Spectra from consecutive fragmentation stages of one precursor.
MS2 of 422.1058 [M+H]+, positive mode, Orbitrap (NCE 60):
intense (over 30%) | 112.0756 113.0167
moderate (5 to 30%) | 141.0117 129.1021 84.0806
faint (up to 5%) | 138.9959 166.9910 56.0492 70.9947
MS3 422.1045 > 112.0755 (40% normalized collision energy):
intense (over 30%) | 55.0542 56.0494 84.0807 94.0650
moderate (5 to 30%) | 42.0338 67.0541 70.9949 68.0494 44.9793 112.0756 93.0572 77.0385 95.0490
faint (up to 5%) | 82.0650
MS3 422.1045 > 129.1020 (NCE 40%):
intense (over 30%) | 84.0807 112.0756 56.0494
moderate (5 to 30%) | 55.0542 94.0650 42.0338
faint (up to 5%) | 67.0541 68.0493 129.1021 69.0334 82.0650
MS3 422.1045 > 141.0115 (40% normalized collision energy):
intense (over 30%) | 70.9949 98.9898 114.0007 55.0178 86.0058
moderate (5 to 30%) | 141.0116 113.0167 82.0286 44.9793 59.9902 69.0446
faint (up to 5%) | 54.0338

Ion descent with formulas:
C18H21ClN5O3S+ -(C12H11ClN4O2S)-> C6H10NO+
C18H21ClN5O3S+ -(C12H8ClN3O2S)-> C6H13N2O+
C18H21ClN5O3S+ -(C13H16ClN3O2)-> C5H5N2OS+
formula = C18H20ClN5O3S
smiles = c1(NC(=O)Nc2nc(CC(=O)N3CCC(C(N)=O)CC3)cs2)ccc(Cl)cc1
name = 1-[2-(2-{[(4-CHLOROPHENYL)CARBAMOYL]AMINO}-1,3-THIAZOL-4-YL)ACETYL]PIPERIDINE-4-CARBOXAMIDE
